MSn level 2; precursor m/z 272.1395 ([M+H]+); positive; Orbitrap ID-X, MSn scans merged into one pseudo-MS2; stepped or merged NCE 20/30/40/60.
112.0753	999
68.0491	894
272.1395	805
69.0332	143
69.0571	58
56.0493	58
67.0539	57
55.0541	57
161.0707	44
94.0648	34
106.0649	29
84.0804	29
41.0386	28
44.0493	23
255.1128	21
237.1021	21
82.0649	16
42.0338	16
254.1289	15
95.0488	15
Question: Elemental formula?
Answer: C15H17N3O2
Question: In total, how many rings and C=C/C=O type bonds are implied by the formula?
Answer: 9
Question: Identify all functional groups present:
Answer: amide, secondary amine, benzene ring, pyrrolidine
Question: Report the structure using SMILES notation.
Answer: O=C(CC1CCNC1)Nc1cccc(-c2cnco2)c1
